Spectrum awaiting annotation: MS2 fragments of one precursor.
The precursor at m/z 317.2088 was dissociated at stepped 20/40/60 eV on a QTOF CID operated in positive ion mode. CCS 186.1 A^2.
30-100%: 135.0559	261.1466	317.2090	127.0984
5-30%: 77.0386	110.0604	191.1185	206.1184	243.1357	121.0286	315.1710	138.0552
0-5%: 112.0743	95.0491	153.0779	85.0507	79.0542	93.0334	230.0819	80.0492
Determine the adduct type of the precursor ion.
[M+H]+
Proposed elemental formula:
C16H24N6O
What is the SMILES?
CC(C)c1nnc(NC(=O)c2cc(C3CC3)n(C(C)(C)C)n2)[nH]1
